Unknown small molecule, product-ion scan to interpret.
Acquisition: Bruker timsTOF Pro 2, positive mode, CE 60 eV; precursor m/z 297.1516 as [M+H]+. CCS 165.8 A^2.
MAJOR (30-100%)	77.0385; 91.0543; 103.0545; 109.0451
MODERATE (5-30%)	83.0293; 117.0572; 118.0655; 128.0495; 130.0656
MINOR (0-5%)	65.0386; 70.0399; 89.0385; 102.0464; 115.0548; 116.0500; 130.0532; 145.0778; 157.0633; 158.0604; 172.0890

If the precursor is [M+H]+, then M = 297.1516 - 1.0073 = 296.1443 Da.
25 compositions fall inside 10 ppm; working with C17H17FN4 (+2.0 ppm; RDBE 11).
Sub-formulas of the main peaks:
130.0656 C9H8N+, loss of C8H10FN3
128.0495 C9H6N+, loss of C8H12FN3
118.0655 C8H8N+, loss of C9H10FN3
109.0451 C7H6F+, loss of C10H12N4; fluorobenzyl
103.0545 C8H7+, loss of C9H11FN4
91.0543 C7H7+, loss of C10H11FN4; benzyl/tropylium
77.0385 C6H5+, loss of C11H13FN4; phenyl
Substructures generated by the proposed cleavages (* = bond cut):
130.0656 *CNC(C*)c1ccccc1
109.0451 *Cc1ccccc1F
103.0545 *CC(*)c1ccccc1
77.0385 *c1ccccc1
The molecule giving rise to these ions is Fc1ccccc1CNC(Cn1cncn1)c1ccccc1 (C17H17FN4).
